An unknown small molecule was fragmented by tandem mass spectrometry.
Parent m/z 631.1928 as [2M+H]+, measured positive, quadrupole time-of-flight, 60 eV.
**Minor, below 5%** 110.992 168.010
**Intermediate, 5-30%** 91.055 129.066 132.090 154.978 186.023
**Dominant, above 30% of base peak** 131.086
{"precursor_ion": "C34H35N2O6S2+", "fragments": "186.023 C7H8NO3S+, 131.086 C10H11+, 91.055 C7H7+", "diagnostic_ions": "91.055 = benzyl/tropylium", "formula": "C17H17NO3S", "rdbe": "10", "smiles": "c12ccccc1CC(N(C)C(=O)c1ccc(C(=O)O)s1)CC2"}
